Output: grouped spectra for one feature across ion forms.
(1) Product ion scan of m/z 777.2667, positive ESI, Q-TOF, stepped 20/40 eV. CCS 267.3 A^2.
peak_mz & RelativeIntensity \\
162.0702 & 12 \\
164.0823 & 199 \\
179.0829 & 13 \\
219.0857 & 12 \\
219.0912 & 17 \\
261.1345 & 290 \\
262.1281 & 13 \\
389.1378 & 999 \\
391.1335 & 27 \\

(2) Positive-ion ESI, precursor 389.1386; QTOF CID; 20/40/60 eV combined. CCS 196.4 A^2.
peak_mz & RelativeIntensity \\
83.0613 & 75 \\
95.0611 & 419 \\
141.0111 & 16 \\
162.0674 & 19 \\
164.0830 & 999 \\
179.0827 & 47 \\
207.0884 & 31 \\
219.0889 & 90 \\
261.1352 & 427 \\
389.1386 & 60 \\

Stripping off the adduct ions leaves 388.1297 from 777.2667 as [2M+H]+, 388.1313 from 389.1386 as [M+H]+.
Q: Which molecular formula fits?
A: C19H21ClN4O3
Q: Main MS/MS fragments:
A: from the [2M+H]+ precursor, 389.1378 C19H22ClN4O3+, 261.1345 C13H17N4O2+, 164.0823 C8H10N3O+
Q: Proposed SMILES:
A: O=C(NCC(CC)Oc1ccccc1Cl)c1cc(Cn2cc(C)cn2)on1
